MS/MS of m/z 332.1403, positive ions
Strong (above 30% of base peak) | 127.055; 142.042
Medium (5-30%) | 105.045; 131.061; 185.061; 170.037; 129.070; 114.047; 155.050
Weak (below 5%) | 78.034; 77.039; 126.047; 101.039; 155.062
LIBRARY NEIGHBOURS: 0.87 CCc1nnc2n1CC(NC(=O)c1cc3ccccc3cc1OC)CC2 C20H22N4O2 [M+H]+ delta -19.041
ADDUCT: [M+H]+
NEUTRAL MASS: 331.1321
CANDIDATE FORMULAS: C14H23Cl2N5 (-0.1 ppm), C9H22FN5O5S (+1.4 ppm), C20H17N3O2 (+2.9 ppm); 54 CHNOPSFCl formulas within 10 ppm
FORMULA: C20H17N3O2
PRECURSOR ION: C20H18N3O2+
FRAGMENTS: 185.061 C12H9O2+; 131.061 C8H7N2+; 129.070 C10H9+; 127.055 C10H7+; 114.047 C9H6+
GROUPS: amide, methoxy, benzene ring, pyridine, imidazole
SMILES: COc1cc2ccccc2cc1C(=O)NCc1cn2ccccc2n1
INSTRUMENT: Bruker timsTOF Pro 2
COLLISION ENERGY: 60 eV
CCS: 183.3
